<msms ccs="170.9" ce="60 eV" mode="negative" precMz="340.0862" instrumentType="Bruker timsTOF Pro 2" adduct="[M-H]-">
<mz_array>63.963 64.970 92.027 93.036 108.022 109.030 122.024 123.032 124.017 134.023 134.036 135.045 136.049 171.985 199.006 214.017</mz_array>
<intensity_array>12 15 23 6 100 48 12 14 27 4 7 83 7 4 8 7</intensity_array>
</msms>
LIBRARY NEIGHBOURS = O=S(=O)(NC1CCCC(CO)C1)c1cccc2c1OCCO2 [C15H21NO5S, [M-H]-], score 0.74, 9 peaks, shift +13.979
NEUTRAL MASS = 341.0933
CANDIDATE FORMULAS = C15H19NO6S (+0.5 ppm), C9H18ClFN7O2P (+0.8 ppm), C14H14F3N5S (+3.7 ppm), C12H18ClF2N3O4 (-5.6 ppm); 76 CHNOPSFCl formulas within 10 ppm
FORMULA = C15H19NO6S
FRAGMENTS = 135.045 C8H7O2-, 109.030 C6H5O2-, 108.022 C6H4O2-, 92.027 C6H4O-, 64.970 HO2S-
GROUPS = carboxylic acid; sulfonamide; benzene ring; piperidine
SMILES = O=C(O)CC1CCCCN1S(=O)(=O)c1cccc2c1OCCO2
NAME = 2-[1-(2,3-dihydro-1,4-benzodioxine-5-sulfonyl)piperidin-2-yl]acetic acid
